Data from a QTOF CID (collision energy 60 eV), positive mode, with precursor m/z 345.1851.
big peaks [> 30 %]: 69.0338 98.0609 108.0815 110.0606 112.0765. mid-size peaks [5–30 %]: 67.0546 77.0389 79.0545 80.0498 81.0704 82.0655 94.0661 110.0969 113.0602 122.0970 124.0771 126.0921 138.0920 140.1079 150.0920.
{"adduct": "[M+H]+", "formula": "C16H28N2O4S", "smiles": "CCN=S1(=O)CCC2(CC1)CN(C(=O)C1CCOC1C)CCO2"}
